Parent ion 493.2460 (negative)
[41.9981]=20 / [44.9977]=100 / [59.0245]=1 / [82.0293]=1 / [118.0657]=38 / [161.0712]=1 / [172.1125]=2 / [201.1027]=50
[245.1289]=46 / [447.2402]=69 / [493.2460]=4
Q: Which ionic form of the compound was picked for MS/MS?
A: [M+HCOO]-
Q: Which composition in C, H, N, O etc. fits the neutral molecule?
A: C26H32N4O3
Q: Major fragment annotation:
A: 447.2402 C26H31N4O3-, 245.1289 C14H17N2O2-, 201.1027 C12H13N2O-, 118.0657 C8H8N-, 41.9981 CNO-
Q: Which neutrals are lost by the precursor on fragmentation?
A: CH2O2 (formic acid from the adduct) to 447.2402
Q: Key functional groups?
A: urea, benzene ring, pyrrolidine
Q: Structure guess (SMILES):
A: CC(NC(=O)N1CC(c2ccccc2)C2COCCC21)c1ccc(NC(=O)NC2CC2)cc1
Q: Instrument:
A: Orbitrap ID-X
Q: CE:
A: merged NCE 15/20/60
